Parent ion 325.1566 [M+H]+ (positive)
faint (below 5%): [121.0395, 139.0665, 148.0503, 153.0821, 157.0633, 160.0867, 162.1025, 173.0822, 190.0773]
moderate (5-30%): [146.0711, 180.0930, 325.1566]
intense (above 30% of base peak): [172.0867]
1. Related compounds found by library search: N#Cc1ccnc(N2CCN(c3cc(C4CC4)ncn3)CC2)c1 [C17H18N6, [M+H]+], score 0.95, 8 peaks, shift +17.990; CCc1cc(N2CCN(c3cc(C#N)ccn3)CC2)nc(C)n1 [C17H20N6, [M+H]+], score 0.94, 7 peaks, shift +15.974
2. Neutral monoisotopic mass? 324.1499
3. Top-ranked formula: C17H17FN6
4. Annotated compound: 6-[4-(6-Cyclopropyl-5-fluoropyrimidin-4-yl)piperazin-1-yl]pyridine-2-carbonitrile
5. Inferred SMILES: c1(F)c(C2CC2)ncnc1N1CCN(c2cccc(C#N)n2)CC1
6. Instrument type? Orbitrap ID-X
7. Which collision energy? NCE 45%
